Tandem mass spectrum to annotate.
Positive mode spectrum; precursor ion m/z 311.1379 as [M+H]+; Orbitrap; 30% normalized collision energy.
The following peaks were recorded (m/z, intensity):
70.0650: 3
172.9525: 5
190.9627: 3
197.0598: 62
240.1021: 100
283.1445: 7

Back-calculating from [M+H]+, 311.1379 - 1.0073 yields a neutral mass of 310.1306 Da.
There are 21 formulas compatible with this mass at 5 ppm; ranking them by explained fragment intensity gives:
C12H19N6O2P -0.3 ppm, 96%
C13H19ClN6O -0.8 ppm, 96%
C10H22N4O5S -1.5 ppm, 96%
C18H18N2O3 -3.6 ppm, 96%
Fragment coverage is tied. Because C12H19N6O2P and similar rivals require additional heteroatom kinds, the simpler C18H18N2O3 is chosen (-3.6 ppm; RDBE 11).
With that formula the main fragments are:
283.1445 C17H19N2O2+, loss of carbon monoxide (CO)
240.1021 C15H14NO2+, loss of C3H5NO
197.0598 C13H9O2+, loss of C5H10N2O
Annotated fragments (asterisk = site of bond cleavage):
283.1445 *NCCN(C(=O)c1ccc(Oc2ccccc2)cc1)C(*)C
197.0598 *C(=O)c1ccc(Oc2ccccc2)cc1
Compound: CC1C(=O)NCCN1C(=O)c1ccc(Oc2ccccc2)cc1; Formula: C18H18N2O3
